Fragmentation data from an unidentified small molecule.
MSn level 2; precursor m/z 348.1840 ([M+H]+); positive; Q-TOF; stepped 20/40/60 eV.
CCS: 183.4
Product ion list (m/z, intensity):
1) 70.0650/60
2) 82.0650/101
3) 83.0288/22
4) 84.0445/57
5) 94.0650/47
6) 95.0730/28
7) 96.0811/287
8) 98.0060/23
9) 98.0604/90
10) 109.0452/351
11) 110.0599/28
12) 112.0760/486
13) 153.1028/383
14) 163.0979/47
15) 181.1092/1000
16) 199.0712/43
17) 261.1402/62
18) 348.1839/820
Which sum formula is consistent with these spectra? C17H22FN5O2. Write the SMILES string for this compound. CN(Cc1ccccc1F)C(=O)CN1CCC(O)(Cn2ccnn2)C1. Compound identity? N-[(2-fluorophenyl)methyl]-2-{3-hydroxy-3-[(1H-1,2,3-triazol-1-yl)methyl]pyrrolidin-1-yl}-N-methylacetamide.
